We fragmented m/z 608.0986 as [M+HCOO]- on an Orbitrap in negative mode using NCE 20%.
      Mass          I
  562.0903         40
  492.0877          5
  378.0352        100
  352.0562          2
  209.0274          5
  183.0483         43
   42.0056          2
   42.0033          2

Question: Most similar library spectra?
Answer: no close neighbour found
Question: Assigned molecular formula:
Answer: C25H20F7NO4S
Question: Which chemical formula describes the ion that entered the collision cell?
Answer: C26H21F7NO6S-
Question: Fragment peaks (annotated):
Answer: 562.0903 C25H19F7NO4S-, 209.0274 C10H9O3S-, 183.0483 C9H11O2S-
Question: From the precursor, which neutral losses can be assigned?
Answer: CH2O2 (formic acid from the adduct) to 562.0903
Question: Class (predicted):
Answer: Biphenyls and derivatives
Question: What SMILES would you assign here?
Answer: CCS(=O)(=O)c1ccc(CC(=O)Nc2ccc(-c3ccc(C(O)(C(F)(F)F)C(F)(F)F)cc3F)cc2)cc1
